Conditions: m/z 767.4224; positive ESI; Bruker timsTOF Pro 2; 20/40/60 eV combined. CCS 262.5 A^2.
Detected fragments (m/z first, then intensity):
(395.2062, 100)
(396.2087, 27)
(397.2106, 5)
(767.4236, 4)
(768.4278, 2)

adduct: [2M+Na]+
neutral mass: 372.2161
formula: C20H28N4O3
fragments: 395.2062 C20H28N4NaO3+
